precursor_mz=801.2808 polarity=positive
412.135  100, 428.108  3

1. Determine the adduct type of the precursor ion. [2M+Na]+
2. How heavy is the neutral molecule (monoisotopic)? 389.1450
3. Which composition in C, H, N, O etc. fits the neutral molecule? C18H22F3NO5
4. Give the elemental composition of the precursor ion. C36H44F6N2NaO10+
5. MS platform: Bruker timsTOF Pro 2
6. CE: 20 eV
7. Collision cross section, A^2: 253.7
